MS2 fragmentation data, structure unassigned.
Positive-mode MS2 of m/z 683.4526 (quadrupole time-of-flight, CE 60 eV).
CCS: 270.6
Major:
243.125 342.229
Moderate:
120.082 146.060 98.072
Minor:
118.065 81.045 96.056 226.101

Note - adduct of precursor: [2M+H]+. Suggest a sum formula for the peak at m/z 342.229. C19H28N5O+. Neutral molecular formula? C19H27N5O. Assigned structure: CC1CCCN(Cc2ccc(CNC(=O)Nc3cnn(C)c3)cc2)C1.
